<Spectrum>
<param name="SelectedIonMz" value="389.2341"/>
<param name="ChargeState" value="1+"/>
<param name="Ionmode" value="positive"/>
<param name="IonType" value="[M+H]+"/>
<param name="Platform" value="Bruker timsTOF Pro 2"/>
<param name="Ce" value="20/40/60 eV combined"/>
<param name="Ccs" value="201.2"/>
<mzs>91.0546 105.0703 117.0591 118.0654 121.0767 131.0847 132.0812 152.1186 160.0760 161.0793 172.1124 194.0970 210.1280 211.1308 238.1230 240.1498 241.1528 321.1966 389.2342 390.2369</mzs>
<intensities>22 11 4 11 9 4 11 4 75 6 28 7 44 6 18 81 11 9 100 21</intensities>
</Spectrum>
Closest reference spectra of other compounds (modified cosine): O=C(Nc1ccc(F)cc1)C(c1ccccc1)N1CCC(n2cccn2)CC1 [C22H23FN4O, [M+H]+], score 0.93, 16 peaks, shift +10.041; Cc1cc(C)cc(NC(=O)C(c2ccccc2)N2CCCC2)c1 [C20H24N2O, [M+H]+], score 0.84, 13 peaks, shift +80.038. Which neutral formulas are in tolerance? C24H28N4O (+1.3 ppm), C17H25FN10 (+5.3 ppm), C18H32F4O4 (+8.1 ppm); 54 CHNOPSFCl formulas within 10 ppm. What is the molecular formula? C24H28N4O. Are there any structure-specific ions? 91.0546 = benzyl/tropylium. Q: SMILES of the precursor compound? c1c(C)cc(C)cc1NC(=O)C(c1ccccc1)N1CCC(n2cccn2)CC1. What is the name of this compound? N-(3,5-dimethylphenyl)-2-phenyl-2-[4-(1H-pyrazol-1-yl)piperidin-1-yl]acetamide.
